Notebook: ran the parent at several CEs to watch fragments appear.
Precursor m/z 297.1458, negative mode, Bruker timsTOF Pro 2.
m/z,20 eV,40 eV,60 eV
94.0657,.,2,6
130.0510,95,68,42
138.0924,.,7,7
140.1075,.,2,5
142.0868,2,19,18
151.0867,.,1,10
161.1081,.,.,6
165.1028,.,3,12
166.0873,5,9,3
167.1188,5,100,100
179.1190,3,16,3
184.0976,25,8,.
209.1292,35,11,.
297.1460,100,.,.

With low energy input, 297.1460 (C14H21N2O5-) is the prominent product ion; with high energy input, 167.1188 (C9H15N2O-) is.
Name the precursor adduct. [M-H]-. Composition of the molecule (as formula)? C14H22N2O5. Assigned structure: CC(=O)NC(C(=O)N1CCOC(C(=O)O)C1)C1CCCC1.
